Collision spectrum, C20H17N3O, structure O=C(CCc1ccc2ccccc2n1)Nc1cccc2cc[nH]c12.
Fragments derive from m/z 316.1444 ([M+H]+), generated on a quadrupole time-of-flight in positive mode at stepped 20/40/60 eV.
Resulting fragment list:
```
- 184.0770 | 1.00 C12H10NO+,
- 156.0817 | 0.52 C11H10N+,
- 128.0501 | 0.24 C9H6N+,
- 316.1452 | 0.09 C20H18N3O+,
- 142.0662 | 0.05 C10H8N+
```
